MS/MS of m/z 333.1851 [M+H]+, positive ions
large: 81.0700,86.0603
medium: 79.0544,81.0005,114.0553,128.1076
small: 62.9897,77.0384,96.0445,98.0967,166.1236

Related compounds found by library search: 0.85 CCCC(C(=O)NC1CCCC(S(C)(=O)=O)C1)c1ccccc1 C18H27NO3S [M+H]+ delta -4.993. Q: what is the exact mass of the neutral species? 332.1770. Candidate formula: C15H28N2O4S. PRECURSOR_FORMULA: C15H29N2O4S+. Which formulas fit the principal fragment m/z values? 114.0553 C5H8NO2+; 86.0603 C4H8NO+; 81.0700 C6H9+; 81.0005 CH5O2S+; 79.0544 C6H7+. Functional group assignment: amide; sulfone. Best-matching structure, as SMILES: CC(C)NC(=O)CCCC(=O)NC1CCCC(S(C)(=O)=O)C1. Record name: N'-(3-methanesulfonylcyclohexyl)-N-(propan-2-yl)pentanediamide. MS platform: Bruker timsTOF Pro 2. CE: 60 eV. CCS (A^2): 179.0.
